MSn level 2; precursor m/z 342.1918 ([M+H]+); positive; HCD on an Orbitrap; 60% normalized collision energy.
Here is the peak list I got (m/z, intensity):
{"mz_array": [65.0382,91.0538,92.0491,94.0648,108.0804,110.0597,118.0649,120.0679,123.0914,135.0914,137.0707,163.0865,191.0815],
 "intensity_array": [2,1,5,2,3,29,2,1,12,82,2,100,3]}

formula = C18H23N5O2
smiles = c12cc(=O)n(C(C)C(=O)NCc3cccnc3N(C)C)nc1CCC2
